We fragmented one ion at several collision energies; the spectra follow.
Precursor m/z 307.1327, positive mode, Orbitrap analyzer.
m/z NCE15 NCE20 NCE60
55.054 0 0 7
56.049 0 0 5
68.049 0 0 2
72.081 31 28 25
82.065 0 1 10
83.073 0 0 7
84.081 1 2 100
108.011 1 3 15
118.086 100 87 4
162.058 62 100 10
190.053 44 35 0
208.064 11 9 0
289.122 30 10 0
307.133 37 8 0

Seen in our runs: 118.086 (C5H12NO2+) tops the low-energy scan, 84.081 (C5H10N+) tops the high-energy scan.
- Which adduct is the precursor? [M+H]+
- Write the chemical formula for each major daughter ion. 289.122 C12H21N2O4S+, 190.053 C7H12NO3S+, 162.058 C6H12NO2S+, 118.086 C5H12NO2+, 108.011 C2H6NO2S+, 84.081 C5H10N+, 82.065 C5H8N+, 72.081 C4H10N+
- Which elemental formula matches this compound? C12H22N2O5S
- Molecular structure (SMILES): O=S(C)(=O)N1CCC(C(=O)N(CCC)CC(=O)O)CC1
